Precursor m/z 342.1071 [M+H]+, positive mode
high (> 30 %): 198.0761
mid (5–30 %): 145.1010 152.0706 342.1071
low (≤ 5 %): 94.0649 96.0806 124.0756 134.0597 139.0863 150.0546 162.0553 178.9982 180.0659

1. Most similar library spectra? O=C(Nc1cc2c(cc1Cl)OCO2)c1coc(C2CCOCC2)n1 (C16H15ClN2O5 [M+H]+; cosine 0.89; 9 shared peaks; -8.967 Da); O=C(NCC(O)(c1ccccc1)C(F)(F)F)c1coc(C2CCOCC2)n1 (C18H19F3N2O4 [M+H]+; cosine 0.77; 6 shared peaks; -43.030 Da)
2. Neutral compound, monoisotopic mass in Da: 341.0987
3. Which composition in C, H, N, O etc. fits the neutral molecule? C15H14F3N3O3
4. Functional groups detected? amide, pyridine, trifluoromethyl
5. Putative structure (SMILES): O=C(Nc1ccc(C(F)(F)F)nc1)c1coc(C2CCOCC2)n1
6. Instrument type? Orbitrap ID-X
7. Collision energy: NCE 30
